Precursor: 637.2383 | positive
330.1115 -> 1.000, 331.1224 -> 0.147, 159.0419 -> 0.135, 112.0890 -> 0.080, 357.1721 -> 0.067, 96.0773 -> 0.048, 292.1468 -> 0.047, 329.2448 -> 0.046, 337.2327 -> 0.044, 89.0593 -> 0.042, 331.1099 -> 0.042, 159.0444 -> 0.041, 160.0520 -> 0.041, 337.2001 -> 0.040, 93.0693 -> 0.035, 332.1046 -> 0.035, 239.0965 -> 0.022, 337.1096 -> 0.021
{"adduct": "[2M+Na]+", "neutral_mass": "307.1242", "formula": "C16H21NO3S", "smiles": "CCCOc1ccc(S(=O)(=O)NC(C)C)c2ccccc12", "instrument": "Bruker timsTOF Pro 2", "collision_energy": "60 eV", "ccs": "253.5"}
